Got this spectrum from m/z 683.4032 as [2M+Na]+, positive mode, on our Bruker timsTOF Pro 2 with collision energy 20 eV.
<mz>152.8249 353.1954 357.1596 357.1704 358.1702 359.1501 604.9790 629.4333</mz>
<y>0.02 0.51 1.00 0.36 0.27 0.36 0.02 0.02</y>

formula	C18H26N4O2
